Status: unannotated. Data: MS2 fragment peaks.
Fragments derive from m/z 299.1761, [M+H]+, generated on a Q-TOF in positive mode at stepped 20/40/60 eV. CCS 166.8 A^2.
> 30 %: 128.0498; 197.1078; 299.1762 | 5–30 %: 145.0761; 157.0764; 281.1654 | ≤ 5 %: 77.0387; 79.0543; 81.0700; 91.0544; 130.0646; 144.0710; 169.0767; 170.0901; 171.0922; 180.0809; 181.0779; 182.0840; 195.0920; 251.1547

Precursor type [M+H]+; M(neutral) = 299.1761 - 1.0073 = 298.1688 Da.
Note: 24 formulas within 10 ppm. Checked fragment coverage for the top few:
C9H24FN6O2P +2.0 ppm, 61%
C18H22N2O2 +2.3 ppm, 94%
C8H20F2N8O2 +3.7 ppm, 67%
Most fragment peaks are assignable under C18H22N2O2, so it is kept (+2.3 ppm, RDBE 9).
Can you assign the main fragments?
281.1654 C18H21N2O+, loss of water (H2O)
197.1078 C13H13N2+, loss of C5H10O2
157.0764 C10H9N2+, loss of C8H14O2
145.0761 C9H9N2+, loss of C9H14O2
128.0498 C9H6N+, loss of C9H17NO2
These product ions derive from OC1CCOCC1C1CCCN1c1ccc2ccccc2n1, molecular formula C18H22N2O2.
